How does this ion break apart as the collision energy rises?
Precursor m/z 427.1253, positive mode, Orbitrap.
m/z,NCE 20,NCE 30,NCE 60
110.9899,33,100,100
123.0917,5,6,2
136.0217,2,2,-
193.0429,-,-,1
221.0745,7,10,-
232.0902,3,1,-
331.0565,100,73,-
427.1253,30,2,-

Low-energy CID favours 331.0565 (C16H15N2O2S2+), whereas high-energy CID favours 110.9899 (C5H3OS+).
Ionized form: [M+H]+. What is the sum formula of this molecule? C21H22N4O2S2. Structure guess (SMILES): n1(CCN(C(=O)c2cccs2)c2nc3c(OCC)cccc3s2)nc(C)cc1C.
